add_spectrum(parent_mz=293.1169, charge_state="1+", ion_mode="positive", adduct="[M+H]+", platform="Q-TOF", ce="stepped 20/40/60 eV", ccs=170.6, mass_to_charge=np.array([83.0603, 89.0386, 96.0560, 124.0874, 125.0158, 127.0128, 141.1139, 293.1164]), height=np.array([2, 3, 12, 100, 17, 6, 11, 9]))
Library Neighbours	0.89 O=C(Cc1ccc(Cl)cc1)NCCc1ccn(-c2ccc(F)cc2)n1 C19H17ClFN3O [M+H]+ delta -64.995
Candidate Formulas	C14H17ClN4O (+1.8 ppm), C13H21ClO5 (+6.4 ppm), C10H21N4O2PS (-9.1 ppm); 41 CHNOPSFCl formulas within 10 ppm
Formula	C14H17ClN4O
Diagnostic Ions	125.0158 = chlorobenzyl
Smiles	CCC(NC(=O)Cc1cccc(Cl)c1)c1nc(C)n[nH]1
